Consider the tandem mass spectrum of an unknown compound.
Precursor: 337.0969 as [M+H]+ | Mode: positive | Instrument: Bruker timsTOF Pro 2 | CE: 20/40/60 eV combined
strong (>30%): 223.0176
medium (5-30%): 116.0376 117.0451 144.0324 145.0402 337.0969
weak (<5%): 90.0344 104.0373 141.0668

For [M+H]+ the neutral molecule weighs 337.0969 - 1.0073 = 336.0896.
Accurate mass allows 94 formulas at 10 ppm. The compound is C14H16N4O4S (+1.2 ppm, 9 rings plus double bonds).
Product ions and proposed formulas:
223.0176 C9H7N2O3S+, loss of C5H10N2O
145.0402 C8H5N2O+, loss of C6H12N2O3S
141.0668 C6H9N2O2+, loss of C8H8N2O2S
117.0451 C7H5N2+, loss of C7H12N2O4S
116.0376 C7H4N2+, loss of C7H13N2O4S
The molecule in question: 1-{3-methanesulfonylimidazo[1,5-a]pyridine-1-carbonyl}pyrrolidine-3-carboxamide (C14H16N4O4S), SMILES CS(=O)(=O)c1nc(C(=O)N2CCC(C(N)=O)C2)c2ccccn12.
